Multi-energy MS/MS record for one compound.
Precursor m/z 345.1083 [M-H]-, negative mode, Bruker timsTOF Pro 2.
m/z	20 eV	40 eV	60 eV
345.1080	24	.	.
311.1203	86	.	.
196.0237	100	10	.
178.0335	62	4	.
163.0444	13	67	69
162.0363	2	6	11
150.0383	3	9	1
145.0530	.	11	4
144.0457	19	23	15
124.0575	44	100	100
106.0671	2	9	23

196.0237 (C9H7FNOS-) is most intense at low collision energy but is overtaken by 124.0575 (C7H7FN-) at high collision energy.
fragments	196.0237 C9H7FNOS-; 178.0335 C9H8NOS-; 145.0530 C9H7NO-; 144.0457 C9H6NO-; 124.0575 C7H7FN-
formula	C18H19FN2O2S
smiles	Cc1ccc(NC(=O)CSCC(=O)Nc2cc(F)ccc2C)cc1
